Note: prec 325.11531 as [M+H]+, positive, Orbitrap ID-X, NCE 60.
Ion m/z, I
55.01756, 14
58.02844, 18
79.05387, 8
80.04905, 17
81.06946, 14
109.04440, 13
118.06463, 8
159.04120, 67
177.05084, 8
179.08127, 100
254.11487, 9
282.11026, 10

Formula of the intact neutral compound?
C16H15F3N2O2
double_bond_equivalents:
9
Molecular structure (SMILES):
O=C1CCCC2=C1C(c1cccc(C(F)(F)F)c1)NC(=O)N2C
